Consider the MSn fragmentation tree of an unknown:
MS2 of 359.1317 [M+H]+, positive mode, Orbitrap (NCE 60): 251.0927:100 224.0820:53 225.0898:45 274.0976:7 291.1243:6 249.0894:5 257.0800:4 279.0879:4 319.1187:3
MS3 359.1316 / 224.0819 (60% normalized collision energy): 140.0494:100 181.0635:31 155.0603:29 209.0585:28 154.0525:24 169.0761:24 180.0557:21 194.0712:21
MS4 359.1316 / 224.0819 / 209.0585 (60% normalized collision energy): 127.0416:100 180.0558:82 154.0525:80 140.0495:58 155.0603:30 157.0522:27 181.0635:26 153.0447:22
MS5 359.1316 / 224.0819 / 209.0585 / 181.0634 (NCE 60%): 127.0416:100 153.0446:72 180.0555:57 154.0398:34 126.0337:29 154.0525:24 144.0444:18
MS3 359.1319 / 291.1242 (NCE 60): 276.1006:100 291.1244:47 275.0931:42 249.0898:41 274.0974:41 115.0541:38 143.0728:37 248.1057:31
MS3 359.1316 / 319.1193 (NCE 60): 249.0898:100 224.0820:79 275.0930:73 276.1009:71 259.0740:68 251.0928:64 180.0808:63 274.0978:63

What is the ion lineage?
C18H17F2N4O2+, minus C5H7F2NO gives C13H10N3O+, minus CH3 gives C12H7N3O+, minus CO gives C11H7N3+
C18H17F2N4O2+, minus CH2F2O gives C17H15N4O+
C18H17F2N4O2+, minus F2H2 gives C18H15N4O2+
Assigned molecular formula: C18H16F2N4O2
What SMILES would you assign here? Cn1c(=O)[nH]c2ncc(-c3cccc(C(=O)NC4(C(F)F)CC4)c3)cc21
